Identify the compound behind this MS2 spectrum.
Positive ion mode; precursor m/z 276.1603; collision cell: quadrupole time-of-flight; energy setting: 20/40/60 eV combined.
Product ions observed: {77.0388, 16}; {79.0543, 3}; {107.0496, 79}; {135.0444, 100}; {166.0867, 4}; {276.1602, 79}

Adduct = [M+H]+
Neutral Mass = 275.1521
Precursor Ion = C16H22NO3+
Fragments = 166.0867 C9H12NO2+; 135.0444 C8H7O2+; 107.0496 C7H7O+; 79.0543 C6H7+; 77.0388 C6H5+
Diagnostic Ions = 77.0388 = phenyl
Formula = C16H21NO3
Rdbe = 7
Groups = carboxylic acid, amide, benzene ring
Smiles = CN(Cc1ccc(C(=O)O)cc1)C(=O)CCC1CCC1
